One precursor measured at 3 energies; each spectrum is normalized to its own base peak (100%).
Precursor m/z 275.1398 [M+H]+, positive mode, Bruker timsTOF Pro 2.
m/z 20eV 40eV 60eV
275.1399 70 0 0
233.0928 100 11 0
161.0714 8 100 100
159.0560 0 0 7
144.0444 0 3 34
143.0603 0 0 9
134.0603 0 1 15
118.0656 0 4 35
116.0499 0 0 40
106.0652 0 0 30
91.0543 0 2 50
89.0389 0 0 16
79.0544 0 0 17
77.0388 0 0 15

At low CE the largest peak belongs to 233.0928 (C12H13N2O3+); by high CE, 161.0714 (C9H9N2O+) is largest.
Which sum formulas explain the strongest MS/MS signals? 233.0928 C12H13N2O3+, 161.0714 C9H9N2O+, 144.0444 C9H6NO+, 79.0544 C6H7+, 77.0388 C6H5+. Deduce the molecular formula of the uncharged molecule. C15H18N2O3. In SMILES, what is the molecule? Cc1cccc2c(=O)n(CCC(=O)OC(C)C)cnc12.
